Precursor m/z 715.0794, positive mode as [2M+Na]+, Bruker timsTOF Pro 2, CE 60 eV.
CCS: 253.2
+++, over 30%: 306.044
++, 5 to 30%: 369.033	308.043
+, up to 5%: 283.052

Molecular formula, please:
C16H14N2O3S2
